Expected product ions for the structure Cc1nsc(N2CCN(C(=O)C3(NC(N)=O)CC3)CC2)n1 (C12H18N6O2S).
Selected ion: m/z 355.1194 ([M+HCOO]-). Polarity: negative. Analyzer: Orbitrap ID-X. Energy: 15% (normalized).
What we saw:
[44.9977 999]
[309.1135 320] "C12H17N6O2S-"
[125.0352 277] "C5H5N2O2-"
[183.0704 242] "C7H11N4S-"
[355.1191 94]
[61.9879 62]
[266.1076 46] "C11H16N5OS-"
